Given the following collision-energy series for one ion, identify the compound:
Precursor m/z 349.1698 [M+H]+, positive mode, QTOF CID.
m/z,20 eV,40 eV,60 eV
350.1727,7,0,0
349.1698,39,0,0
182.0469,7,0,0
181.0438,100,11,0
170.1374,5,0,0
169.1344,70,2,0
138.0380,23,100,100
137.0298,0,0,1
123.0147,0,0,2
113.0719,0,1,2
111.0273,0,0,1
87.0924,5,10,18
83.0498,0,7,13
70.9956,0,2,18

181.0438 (C8H9N2OS+) is most intense at low collision energy but is overtaken by 138.0380 (C7H8NS+) at high collision energy.
Formula	C17H24N4O2S
Smiles	CC1CC1C(=O)N1CCN(C(=O)NCc2csc(C3CC3)n2)CC1
Name	N-[(2-cyclopropyl-1,3-thiazol-4-yl)methyl]-4-(2-methylcyclopropanecarbonyl)piperazine-1-carboxamide
